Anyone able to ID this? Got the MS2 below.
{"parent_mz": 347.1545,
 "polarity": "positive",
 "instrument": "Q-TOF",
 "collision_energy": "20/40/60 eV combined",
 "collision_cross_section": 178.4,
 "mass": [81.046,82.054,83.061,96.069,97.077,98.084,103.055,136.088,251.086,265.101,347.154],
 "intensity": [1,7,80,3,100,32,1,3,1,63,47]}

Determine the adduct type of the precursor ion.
[M+H]+
Neutral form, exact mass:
346.1463
Ion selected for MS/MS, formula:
C17H23N4O2S+
Write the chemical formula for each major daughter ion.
265.101 C13H17N2O2S+; 98.084 C5H10N2+; 97.077 C5H9N2+; 83.061 C4H7N2+; 82.054 C4H6N2+
Suggest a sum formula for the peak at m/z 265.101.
C13H17N2O2S+
Which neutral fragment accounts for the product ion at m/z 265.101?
C4H6N2
Which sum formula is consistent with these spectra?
C17H22N4O2S
Ring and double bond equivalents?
9
Functional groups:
tertiary amine, sulfonamide, benzene ring, piperazine, imidazole
Q: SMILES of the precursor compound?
C=Cc1ccc(S(=O)(=O)N2CCN(C)C(c3nccn3C)C2)cc1
